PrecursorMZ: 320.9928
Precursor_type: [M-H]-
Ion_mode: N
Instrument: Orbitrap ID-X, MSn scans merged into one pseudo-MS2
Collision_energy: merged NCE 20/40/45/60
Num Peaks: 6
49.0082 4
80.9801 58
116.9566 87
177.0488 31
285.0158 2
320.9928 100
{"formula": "C14H11ClN2OS2", "precursor_ion": "C14H10ClN2OS2-", "fragments": "177.0488 C9H9N2S-; 116.9566 C4H2ClS-; 80.9801 C4HS-", "smiles": "CCc1cccc2sc(NC(=O)c3ccc(Cl)s3)nc12"}
